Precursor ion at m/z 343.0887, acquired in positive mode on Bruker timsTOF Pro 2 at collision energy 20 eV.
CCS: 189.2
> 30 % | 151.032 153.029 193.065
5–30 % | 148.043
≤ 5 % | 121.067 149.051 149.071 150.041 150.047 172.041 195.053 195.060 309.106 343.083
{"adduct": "[M+H]+", "formula": "C15H19ClN2O3S", "smiles": "O=C(CN1CCS(=O)(=O)CC1)NC1CCc2c(Cl)cccc21"}
